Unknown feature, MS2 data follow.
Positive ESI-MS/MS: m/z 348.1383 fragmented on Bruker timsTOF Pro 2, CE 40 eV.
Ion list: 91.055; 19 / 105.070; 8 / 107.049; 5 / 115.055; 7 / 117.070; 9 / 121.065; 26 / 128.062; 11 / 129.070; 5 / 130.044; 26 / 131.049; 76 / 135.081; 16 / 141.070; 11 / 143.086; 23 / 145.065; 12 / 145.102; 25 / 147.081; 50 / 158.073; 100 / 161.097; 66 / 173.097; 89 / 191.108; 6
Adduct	[M+H]+
Precursor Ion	C17H22N3O3S+
Formula	C17H21N3O3S
Rdbe	9
Smiles	CCc1nnc(NC(=O)C2(c3ccccc3OC)CCOCC2)s1
